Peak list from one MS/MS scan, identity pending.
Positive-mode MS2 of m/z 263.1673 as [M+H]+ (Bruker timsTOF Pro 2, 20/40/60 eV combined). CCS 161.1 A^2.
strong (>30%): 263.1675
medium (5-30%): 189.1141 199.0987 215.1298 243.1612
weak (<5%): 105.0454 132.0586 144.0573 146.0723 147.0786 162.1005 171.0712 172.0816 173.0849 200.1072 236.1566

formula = C14H19FN4
smiles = CCc1nnc(N2CCCC(F)C2)c(C#N)c1CC
